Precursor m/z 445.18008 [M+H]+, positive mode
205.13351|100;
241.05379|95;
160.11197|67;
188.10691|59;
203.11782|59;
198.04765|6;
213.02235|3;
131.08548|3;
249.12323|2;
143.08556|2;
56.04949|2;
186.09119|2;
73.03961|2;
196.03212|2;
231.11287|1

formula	C23H26ClFN4O2
precursor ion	C23H27ClFN4O2+
smiles	NC(=O)C1(c2ccccc2)CCN(C(=O)NC2CCN(c3ccc(Cl)c(F)c3)C2)CC1
instrument	Orbitrap ID-X
collision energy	30% (normalized)
